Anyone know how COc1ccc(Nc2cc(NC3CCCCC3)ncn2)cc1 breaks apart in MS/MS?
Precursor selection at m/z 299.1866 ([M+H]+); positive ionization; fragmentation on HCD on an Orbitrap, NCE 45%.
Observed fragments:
- 45.0448, Intensität 19.6
- 55.0543, Intensität 15.9 = C4H7+
- 83.0856, Intensität 6.1 = C6H11+
- 173.0713, Intensität 50.4
- 190.0979, Intensität 3.5
- 202.0853, Intensität 3.8 = C10H10N4O+
- 217.1089, Intensität 100.0 = C11H13N4O+
- 299.1875, Intensität 13.7 = C17H23N4O+
